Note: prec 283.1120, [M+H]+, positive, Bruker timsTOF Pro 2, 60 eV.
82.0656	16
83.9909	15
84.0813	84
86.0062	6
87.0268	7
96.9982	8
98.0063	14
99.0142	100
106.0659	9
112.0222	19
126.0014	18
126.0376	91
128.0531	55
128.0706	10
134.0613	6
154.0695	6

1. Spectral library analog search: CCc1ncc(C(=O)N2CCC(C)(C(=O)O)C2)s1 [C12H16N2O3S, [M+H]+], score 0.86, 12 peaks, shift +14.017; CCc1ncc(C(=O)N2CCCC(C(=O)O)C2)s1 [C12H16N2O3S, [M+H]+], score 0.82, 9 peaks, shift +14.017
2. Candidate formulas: C10H19FN2O4S (-0.8 ppm), C21H14O (+0.9 ppm), C13H18N2O3S (+3.2 ppm), C16H14F4 (+5.5 ppm), C11H15FN6S (-5.6 ppm); 31 CHNOPSFCl formulas within 10 ppm
3. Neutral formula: C13H18N2O3S
4. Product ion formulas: 126.0376 C6H8NS+, 99.0142 C4H5NS+, 84.0813 C5H10N+
5. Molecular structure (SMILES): CCCc1ncc(C(=O)N2CCCC(C(=O)O)C2)s1
